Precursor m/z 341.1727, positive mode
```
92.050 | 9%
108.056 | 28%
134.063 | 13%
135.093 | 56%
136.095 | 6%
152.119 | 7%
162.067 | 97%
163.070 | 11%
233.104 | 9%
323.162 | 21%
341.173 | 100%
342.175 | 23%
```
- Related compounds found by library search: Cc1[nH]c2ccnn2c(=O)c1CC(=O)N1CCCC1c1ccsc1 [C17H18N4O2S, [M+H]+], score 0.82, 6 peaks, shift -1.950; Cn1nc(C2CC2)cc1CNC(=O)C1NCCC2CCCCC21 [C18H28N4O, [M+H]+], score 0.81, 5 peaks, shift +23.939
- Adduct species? [M+H]+
- How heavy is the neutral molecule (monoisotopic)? 340.1648
- Formulas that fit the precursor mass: C17H20N6O2 (+1.9 ppm), C17H28N2OS2 (+3.3 ppm), C17H22F6 (+8.4 ppm); 50 CHNOPSFCl formulas within 10 ppm
- Identify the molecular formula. C17H20N6O2
- Substructures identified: amide, pyridine, pyrazole, pyrimidine
- Assigned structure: Cc1cccc(NCCNC(=O)Cc2c(C)[nH]c3ccnn3c2=O)n1
- What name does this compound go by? 2-{5-methyl-7-oxo-4H,7H-pyrazolo[1,5-a]pyrimidin-6-yl}-N-{2-[(6-methylpyridin-2-yl)amino]ethyl}acetamide
- Instrument: Bruker timsTOF Pro 2
- CE: stepped 20/40/60 eV
- Collision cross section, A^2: 174.7
